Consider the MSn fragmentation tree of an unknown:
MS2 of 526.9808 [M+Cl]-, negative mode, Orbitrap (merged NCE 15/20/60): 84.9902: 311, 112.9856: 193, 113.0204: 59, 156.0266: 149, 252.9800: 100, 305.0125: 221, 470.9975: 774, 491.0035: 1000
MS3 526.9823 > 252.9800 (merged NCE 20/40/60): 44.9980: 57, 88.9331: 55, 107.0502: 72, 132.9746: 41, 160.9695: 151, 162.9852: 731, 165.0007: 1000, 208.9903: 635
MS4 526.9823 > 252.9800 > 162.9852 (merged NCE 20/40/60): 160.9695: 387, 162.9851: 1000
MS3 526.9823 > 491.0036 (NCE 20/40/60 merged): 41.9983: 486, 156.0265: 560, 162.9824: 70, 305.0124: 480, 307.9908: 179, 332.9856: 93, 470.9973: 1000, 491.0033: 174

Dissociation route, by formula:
C17H9Cl2F8N2O4- -(ClH)-> C17H8ClF8N2O4-
{"formula": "C17H9ClF8N2O4", "class": "Benzenoids > Phenol ethers", "smiles": "O=C(NC(=O)c1c(F)cccc1F)Nc1ccc(OC(F)(F)C(F)OC(F)(F)F)c(Cl)c1", "name": "Novaluron"}
